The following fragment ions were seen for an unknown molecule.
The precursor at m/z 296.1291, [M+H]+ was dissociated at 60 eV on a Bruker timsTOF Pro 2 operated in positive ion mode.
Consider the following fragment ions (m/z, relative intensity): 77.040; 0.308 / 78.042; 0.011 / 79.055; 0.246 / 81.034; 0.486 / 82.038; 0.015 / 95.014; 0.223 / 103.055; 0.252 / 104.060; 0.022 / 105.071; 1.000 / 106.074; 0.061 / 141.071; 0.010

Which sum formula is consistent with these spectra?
C18H17NO3
Any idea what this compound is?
N-[(furan-2-yl)methyl]-N-[(4-methylphenyl)methyl]furan-2-carboxamide
Annotation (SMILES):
Cc1ccc(CN(Cc2ccco2)C(=O)c2ccco2)cc1
